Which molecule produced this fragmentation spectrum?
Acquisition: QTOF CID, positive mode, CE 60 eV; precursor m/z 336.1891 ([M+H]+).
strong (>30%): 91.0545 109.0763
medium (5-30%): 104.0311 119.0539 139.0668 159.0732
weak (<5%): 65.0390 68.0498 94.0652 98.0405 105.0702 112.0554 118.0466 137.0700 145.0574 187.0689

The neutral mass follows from [M+H]+ as 336.1891 - 1.0073 = 335.1818 Da.
Accurate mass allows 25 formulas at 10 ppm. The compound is C18H23F2N3O (+2.7 ppm, 8 rings plus double bonds).
Breaking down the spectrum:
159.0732 C7H9F2N2+, loss of C11H15NO
139.0668 C7H8FN2+, loss of C11H16FNO
109.0763 C6H9N2+, loss of C12H15F2NO
94.0652 C6H8N+, loss of C12H16F2N2O
91.0545 C7H7+, loss of C11H17F2N3O; benzyl/tropylium
These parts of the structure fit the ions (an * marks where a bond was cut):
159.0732 *Cc1c(C)nn(C(F)F)c1C
109.0763 *Cc1c(C)nn(*)c1C
91.0545 *C(*)c1ccccc1
Identification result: 2-[1-(difluoromethyl)-3,5-dimethyl-1H-pyrazol-4-yl]-N-(2-phenylbutyl)acetamide (C18H23F2N3O) with SMILES CCC(CNC(=O)Cc1c(C)nn(C(F)F)c1C)c1ccccc1.
